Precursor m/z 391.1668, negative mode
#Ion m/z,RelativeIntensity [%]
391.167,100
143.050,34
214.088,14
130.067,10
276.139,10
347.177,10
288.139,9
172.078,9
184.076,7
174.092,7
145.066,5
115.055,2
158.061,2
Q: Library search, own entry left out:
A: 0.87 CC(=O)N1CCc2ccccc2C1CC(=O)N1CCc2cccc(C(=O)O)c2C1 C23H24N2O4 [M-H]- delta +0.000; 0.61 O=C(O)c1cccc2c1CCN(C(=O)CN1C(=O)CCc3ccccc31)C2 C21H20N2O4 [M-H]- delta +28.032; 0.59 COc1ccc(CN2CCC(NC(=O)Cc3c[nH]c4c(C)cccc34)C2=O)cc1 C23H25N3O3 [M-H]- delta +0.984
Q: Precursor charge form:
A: [M-H]-
Q: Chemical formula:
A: C23H24N2O4
Q: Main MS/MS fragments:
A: 214.088 C13H12NO2-; 143.050 C10H7O-; 130.067 C9H8N-
Q: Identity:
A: 2-[2-(2-acetyl-1,2,3,4-tetrahydroisoquinolin-1-yl)acetyl]-1,2,3,4-tetrahydroisoquinoline-5-carboxylic acid
Q: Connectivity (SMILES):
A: CC(=O)N1CCc2ccccc2C1CC(=O)N1CCc2c(cccc2C(=O)O)C1
Q: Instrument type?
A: Bruker timsTOF Pro 2
Q: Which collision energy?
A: stepped 20/40/60 eV
Q: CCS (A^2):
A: 195.7
